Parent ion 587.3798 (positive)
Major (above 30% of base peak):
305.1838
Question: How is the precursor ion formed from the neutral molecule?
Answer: [2M+Na]+
Question: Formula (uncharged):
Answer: C15H26N2O3
Question: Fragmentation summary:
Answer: 305.1838 C15H26N2NaO3+
Question: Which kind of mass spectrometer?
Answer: Bruker timsTOF Pro 2
Question: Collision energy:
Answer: 20 eV
Question: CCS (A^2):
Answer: 243.7
